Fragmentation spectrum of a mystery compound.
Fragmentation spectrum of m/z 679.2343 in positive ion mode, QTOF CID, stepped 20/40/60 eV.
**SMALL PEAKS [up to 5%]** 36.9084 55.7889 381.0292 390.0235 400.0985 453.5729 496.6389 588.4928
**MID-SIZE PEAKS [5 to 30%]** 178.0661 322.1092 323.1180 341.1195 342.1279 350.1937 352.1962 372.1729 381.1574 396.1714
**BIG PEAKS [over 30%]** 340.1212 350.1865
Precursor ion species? [2M+H]+
Formula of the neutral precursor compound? C17H14FN5O2
SMILES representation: O=C(NC1CCN(c2ccccc2F)C1=O)c1ccc2nc[nH]c2n1
Compound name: N-[1-(2-fluorophenyl)-2-oxopyrrolidin-3-yl]-3H-imidazo[4,5-b]pyridine-5-carboxamide
